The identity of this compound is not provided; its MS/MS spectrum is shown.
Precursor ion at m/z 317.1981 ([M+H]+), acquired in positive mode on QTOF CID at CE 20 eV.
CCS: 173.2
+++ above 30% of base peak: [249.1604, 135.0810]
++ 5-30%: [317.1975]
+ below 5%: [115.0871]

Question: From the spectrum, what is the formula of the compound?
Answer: C17H24N4O2
Question: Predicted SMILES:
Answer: COc1ccc(CN(C)C(=O)NCCCn2ccnc2)cc1C
